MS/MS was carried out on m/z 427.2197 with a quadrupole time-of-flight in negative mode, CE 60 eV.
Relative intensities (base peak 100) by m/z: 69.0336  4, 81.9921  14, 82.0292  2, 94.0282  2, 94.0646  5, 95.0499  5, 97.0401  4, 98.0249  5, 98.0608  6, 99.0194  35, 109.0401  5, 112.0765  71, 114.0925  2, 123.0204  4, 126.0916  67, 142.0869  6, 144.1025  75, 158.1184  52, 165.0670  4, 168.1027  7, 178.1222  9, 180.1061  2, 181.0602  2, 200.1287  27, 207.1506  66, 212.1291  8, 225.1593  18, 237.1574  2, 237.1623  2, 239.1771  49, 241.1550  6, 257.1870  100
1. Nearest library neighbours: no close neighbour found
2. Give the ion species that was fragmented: [M+HCOO]-
3. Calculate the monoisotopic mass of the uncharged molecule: 382.2216
4. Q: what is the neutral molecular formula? C18H30N4O5
5. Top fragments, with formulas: 257.1870 C13H25N2O3-, 239.1771 C13H23N2O2-, 207.1506 C12H19N2O-, 200.1287 C10H18NO3-, 158.1184 C8H16NO2-, 144.1025 C7H14NO2-, 126.0916 C7H12NO-, 112.0765 C6H10NO-
6. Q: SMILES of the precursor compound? C(=O)(NCC1(O)CCN(C(=O)Cc2nonc2C)CC1)C(CC(C)C)OC
